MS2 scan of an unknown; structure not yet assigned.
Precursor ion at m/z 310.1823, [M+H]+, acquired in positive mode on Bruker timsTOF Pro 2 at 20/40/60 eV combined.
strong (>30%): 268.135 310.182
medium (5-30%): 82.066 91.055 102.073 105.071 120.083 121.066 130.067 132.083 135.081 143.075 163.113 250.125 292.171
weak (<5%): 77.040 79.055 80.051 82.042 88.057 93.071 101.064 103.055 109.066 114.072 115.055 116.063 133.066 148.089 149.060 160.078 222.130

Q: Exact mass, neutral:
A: 309.1740
Q: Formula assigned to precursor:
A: C17H25FNO3+
Q: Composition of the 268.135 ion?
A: C14H19FNO3+
Q: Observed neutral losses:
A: C3H6 (propene) to 268.135
Q: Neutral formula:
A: C17H24FNO3
Q: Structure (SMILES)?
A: Cc1ccc(C(C)C)c(OCC(=O)N2CC(F)CC2CO)c1
